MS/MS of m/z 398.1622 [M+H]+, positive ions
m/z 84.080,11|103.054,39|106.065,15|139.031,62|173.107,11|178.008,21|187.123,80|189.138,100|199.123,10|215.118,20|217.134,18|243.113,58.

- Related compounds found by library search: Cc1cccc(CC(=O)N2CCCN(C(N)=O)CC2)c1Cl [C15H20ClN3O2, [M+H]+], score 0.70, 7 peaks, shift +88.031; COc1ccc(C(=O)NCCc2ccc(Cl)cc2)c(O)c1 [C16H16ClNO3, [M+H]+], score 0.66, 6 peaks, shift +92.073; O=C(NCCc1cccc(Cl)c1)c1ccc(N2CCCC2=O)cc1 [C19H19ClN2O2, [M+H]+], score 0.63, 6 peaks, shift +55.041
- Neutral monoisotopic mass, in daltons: 397.1557
- Possible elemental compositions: C18H22F3N5S (+0.3 ppm), C20H28FNO2S2 (+0.9 ppm), C22H24ClN3O2 (-2.0 ppm), C19H27NO6S (-2.5 ppm); 52 CHNOPSFCl formulas within 5 ppm
- Identify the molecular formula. C22H24ClN3O2
- Assigned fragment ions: 243.113 C14H15N2O2+, 189.138 C12H17N2+, 187.123 C12H15N2+, 139.031 C8H8Cl+, 103.054 C8H7+
- Substructure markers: 84.080 = tetrahydropyridinium (piperidine type)
- Exam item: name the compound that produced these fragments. N-[2-(4-CHLOROPHENYL)ETHYL]-5-METHYL-6-OXO-5H,6H,6AH,7H,8H,9H,10H-PYRIDO[1,2-A]QUINOXALINE-3-CARBOXAMIDE
- Annotation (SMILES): c1(CCNC(=O)c2ccc3c(c2)N(C)C(=O)C2CCCCN32)ccc(Cl)cc1
- MS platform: Orbitrap ID-X
- Collision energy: 60% (normalized)
